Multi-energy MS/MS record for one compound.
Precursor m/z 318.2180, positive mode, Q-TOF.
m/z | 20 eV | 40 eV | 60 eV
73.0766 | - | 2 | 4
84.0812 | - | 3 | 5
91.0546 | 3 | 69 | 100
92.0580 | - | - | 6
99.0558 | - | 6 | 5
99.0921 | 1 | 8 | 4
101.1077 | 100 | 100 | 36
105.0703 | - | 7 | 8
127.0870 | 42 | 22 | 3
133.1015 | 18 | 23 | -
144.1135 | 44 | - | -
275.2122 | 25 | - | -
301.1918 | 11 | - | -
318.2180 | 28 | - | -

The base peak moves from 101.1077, C5H13N2+, at the lowest energy to 91.0546, C7H7+, at the highest.
- Which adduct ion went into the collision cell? [M+H]+
- Write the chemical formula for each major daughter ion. 301.1918 C18H25N2O2+; 275.2122 C17H27N2O+; 144.1135 C6H14N3O+; 133.1015 C10H13+; 127.0870 C6H11N2O+; 101.1077 C5H13N2+; 91.0546 C7H7+
- Composition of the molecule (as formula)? C18H27N3O2
- Molecule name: 4-(4-methyl-3-phenylpentanoyl)-1,4-diazepane-1-carboxamide
- Can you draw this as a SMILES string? CC(C)C(CC(=O)N1CCCN(C(N)=O)CC1)c1ccccc1
